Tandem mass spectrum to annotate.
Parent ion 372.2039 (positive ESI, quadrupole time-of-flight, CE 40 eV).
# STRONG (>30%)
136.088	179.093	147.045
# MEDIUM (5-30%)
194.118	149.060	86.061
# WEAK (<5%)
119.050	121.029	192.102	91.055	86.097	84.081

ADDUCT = [M+H]+
FORMULA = C19H25N5O3
SMILES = O=C(NC1CCCn2nc(C)nc21)N(CC)CC1COc2ccccc2O1
